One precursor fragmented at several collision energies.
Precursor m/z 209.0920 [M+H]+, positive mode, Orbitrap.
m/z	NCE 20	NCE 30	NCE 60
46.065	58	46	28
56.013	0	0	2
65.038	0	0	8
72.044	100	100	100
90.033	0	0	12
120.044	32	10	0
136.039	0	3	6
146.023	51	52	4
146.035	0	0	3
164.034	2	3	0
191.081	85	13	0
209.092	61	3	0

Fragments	191.081 C10H11N2O2+, 146.023 C8H4NO2+, 120.044 C7H6NO+, 90.033 C6H4N+, 72.044 C3H6NO+, 46.065 C2H8N+
Formula	C10H12N2O3
Smiles	CN(C)C(=O)Nc1cccc(C(=O)O)c1
